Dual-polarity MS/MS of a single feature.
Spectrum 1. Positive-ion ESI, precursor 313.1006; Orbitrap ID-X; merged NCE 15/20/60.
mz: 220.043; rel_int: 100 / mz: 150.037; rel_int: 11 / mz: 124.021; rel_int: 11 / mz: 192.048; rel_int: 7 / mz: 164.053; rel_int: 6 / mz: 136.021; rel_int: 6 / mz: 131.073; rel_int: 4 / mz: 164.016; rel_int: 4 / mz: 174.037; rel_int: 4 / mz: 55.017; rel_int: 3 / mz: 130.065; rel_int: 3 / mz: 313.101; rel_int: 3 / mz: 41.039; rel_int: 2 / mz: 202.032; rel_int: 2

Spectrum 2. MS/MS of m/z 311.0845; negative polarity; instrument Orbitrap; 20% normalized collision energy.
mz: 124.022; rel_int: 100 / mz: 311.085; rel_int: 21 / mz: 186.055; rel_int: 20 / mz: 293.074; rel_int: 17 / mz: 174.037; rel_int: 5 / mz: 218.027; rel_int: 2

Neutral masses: 312.0933 from 313.1006 as [M+H]+; 312.0918 from 311.0845 as [M-H]-.
Question: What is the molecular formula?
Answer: C17H16N2O2S
Question: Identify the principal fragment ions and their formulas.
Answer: from the [M+H]+ precursor, 220.043 C11H10NO2S+; 192.048 C10H10NOS+; 164.053 C9H10NS+; 150.037 C8H8NS+; 124.021 C6H6NS+
Question: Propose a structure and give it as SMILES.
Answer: c1ccccc1NC(=O)CC1CSc2ccccc2NC1=O
